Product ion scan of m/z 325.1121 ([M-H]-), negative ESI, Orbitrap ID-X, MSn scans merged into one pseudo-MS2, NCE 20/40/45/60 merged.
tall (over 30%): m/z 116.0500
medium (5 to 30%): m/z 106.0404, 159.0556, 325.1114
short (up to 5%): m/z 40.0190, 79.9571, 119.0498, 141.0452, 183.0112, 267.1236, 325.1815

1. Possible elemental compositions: C15H20FN2O3P (-0.6 ppm), C14H16F2N4O3 (+1.0 ppm), C11H21Cl2FN6 (+1.5 ppm), C17H18N4OS (-2.3 ppm), C19H19ClN2O (+2.4 ppm); 27 CHNOPSFCl formulas within 5 ppm
2. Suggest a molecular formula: C17H18N4OS
3. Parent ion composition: C17H17N4OS-
4. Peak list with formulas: 159.0556 C9H7N2O-; 141.0452 C9H5N2-; 116.0500 C8H6N-
5. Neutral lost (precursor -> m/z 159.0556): C8H10N2S
6. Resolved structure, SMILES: O=C(NC1CCN(c2nccs2)CC1)c1ccc2cc[nH]c2c1
